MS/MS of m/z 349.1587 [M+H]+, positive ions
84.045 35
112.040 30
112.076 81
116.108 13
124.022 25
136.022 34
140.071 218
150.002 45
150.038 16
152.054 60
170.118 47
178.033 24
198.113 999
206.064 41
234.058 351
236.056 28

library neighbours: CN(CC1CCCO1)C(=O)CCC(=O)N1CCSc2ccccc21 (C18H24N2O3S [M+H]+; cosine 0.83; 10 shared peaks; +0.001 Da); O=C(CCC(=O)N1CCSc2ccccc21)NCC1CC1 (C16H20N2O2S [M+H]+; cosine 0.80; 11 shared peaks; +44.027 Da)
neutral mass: 348.1508
formula: C18H24N2O3S
smiles: CC1CN(C(=O)CCC(=O)N2CCSc3ccccc32)C(C)CO1
instrument: Bruker timsTOF Pro 2
collision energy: stepped 20/40/60 eV
ccs: 184.7
